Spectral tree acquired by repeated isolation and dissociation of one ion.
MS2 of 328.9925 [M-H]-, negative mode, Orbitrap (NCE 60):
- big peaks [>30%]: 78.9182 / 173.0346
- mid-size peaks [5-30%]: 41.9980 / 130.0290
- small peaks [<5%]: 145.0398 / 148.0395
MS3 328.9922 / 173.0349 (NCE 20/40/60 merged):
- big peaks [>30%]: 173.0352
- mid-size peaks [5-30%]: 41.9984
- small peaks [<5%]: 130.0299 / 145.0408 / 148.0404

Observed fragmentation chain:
C15H10BrN2O2-, minus C6H5Br gives C9H5N2O2-
FORMULA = C15H11BrN2O2
SMILES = O=C1Cc2cc(NC(=O)c3ccc(Br)cc3)ccc2N1
